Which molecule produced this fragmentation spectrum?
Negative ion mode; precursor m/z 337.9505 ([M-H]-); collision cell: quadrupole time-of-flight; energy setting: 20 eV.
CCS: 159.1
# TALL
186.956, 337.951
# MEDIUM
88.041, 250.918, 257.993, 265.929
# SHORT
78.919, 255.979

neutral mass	338.9576
precursor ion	C10H10BrFNO4S-
fragments	265.929 C7H6BrFNO2S-, 250.918 C7H5BrFO2S-, 186.956 C7H5BrF-, 88.041 C3H6NO2-, 78.919 Br-
diagnostic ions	78.919 = bromide
formula	C10H11BrFNO4S
rdbe	5
groups	carboxylic acid, sulfonamide, benzene ring, aryl fluoride, aryl bromide
smiles	CC(NS(=O)(=O)Cc1cc(F)ccc1Br)C(=O)O
